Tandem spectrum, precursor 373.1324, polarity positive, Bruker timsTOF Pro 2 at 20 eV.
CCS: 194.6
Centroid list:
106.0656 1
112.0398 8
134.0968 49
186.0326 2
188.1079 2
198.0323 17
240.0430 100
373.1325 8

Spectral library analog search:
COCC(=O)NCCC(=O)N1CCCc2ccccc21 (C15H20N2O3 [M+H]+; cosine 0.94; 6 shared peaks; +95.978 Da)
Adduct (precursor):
[M+H]+
State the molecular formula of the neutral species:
C20H21ClN2O3
Best-matching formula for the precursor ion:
C20H22ClN2O3+
Can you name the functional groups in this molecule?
amide, benzene ring, aryl chloride
In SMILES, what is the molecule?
O=C(COc1cccc(Cl)c1)NCCC(=O)N1CCCc2ccccc21
